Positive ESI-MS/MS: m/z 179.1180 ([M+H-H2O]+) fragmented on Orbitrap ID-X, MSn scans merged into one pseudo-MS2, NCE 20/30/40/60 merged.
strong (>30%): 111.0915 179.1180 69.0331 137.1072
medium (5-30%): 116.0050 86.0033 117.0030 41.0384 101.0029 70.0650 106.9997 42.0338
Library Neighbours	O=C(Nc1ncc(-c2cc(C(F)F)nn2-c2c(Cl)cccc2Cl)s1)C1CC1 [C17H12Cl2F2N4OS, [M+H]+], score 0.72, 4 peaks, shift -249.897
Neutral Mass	196.1212
Formula	C10H16N2O2
Fragments	137.1072 C8H13N2+, 111.0915 C6H11N2+, 69.0331 C4H5O+
Name	3-(3,4,5-Trimethyl-pyrazol-1-yl)-butyric acid
Smiles	Cc1nn(C(C)CC(=O)O)c(C)c1C
